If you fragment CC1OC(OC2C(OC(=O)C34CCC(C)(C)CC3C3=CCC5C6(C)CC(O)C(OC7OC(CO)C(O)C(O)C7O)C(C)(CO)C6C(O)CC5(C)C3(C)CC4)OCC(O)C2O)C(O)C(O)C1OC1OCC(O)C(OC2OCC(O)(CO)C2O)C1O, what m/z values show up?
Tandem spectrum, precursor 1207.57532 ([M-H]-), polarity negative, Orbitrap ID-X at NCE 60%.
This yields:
| m/e | Rel. Int. | label |
| --- | --- | --- |
| 71.01350 | 94 | C3H3O2- |
| 85.02903 | 100 | C4H5O2- |
| 113.02432 | 49 | C5H5O3- |
